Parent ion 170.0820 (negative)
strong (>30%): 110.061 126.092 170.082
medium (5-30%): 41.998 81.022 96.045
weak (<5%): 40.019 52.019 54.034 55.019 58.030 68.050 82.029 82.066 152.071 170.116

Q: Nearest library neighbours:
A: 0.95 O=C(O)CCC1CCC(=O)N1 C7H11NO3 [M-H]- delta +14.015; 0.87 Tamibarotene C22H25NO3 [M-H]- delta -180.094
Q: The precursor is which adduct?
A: [M-H]-
Q: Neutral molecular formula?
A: C8H13NO3
Q: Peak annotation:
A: 126.092 C7H12NO-, 110.061 C6H8NO-, 96.045 C5H6NO-, 81.022 C4H3NO-, 54.034 C3H4N-, 41.998 CNO-
Q: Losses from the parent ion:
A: CO2 (carbon dioxide) to 126.092, C2H4O2 (acetic acid) to 110.061
Q: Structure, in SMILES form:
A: CC1(CCC(=O)O)CCC(=O)N1
Q: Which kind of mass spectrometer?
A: Orbitrap ID-X
Q: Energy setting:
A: stepped or merged NCE 20/30/60
